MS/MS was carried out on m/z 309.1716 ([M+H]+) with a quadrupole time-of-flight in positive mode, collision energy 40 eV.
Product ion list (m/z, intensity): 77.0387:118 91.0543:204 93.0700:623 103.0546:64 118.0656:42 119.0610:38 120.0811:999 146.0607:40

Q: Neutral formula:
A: C18H20N4O
Q: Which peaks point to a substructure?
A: 91.0543 = benzyl/tropylium; 77.0387 = phenyl
Q: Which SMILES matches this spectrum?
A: c1cccc2c1ncn2Cc1ccc(CNC(=O)NCC)cc1
